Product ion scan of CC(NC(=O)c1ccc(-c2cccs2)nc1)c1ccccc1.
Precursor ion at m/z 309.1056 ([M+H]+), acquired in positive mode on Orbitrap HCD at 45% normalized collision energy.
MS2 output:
mass,abundance %,label
162.037,6,C9H8NS+
178.032,6,
190.032,8,C10H8NOS+
205.043,100,C10H9N2OS+
309.105,7,C18H17N2OS+
